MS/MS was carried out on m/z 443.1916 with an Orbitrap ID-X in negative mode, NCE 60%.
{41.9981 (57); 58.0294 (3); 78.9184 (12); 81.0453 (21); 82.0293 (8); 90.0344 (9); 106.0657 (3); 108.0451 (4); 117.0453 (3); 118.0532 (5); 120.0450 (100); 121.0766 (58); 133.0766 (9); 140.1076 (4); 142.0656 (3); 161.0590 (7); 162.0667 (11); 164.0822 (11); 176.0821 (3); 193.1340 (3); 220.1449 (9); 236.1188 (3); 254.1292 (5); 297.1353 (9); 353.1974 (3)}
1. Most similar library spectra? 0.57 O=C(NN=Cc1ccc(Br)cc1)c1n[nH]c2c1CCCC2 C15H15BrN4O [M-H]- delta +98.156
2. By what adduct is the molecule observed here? [M+HCOO]-
3. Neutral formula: C21H26N4O4
4. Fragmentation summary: 164.0822 C8H10N3O-; 121.0766 C7H9N2-; 120.0450 C7H6NO-; 81.0453 C4H5N2-; 41.9981 CNO-
5. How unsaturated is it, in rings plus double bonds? 11
6. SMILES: Cn1cc(C2C(CNC(=O)c3cccc(C(=O)O)c3)CC(=O)N2C(C)(C)C)cn1
